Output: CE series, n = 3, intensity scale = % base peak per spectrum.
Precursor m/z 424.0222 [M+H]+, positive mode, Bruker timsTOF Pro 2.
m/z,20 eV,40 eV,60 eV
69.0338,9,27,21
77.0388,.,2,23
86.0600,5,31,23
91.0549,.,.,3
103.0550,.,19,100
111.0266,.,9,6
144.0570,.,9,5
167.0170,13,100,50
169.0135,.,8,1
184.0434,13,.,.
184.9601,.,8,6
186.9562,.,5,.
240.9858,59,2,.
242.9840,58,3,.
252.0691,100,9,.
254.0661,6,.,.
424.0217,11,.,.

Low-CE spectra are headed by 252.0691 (C12H14NO3S+); high-CE spectra are headed by 103.0550 (C8H7+).
Best-fit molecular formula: C18H18BrNO4S. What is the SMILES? O=C(CCCOc1ccccc1Br)NC1CS(=O)(=O)c2ccccc21.
